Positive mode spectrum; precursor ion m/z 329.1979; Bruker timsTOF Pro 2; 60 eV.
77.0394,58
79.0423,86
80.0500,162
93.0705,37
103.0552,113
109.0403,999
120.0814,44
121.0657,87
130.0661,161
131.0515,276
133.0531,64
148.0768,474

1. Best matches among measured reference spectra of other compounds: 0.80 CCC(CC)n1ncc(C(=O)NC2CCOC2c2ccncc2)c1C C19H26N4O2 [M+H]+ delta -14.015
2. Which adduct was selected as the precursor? [M+H]+
3. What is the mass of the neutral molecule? 328.1899
4. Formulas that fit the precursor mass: C9H26FN8O2P (+1.8 ppm), C18H24N4O2 (+2.1 ppm), C17H28O6 (+6.2 ppm), C13H30FN2O4P (-6.4 ppm), C12H29ClN4O4 (+8.8 ppm); 29 CHNOPSFCl formulas within 10 ppm
5. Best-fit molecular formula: C18H24N4O2
6. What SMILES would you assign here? Cc1c(C(=O)N(C)C2CCOC2c2cccnc2)cnn1C(C)C
7. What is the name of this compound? N,5-dimethyl-1-(propan-2-yl)-N-[(2R,3S)-2-(pyridin-3-yl)oxolan-3-yl]-1H-pyrazole-4-carboxamide
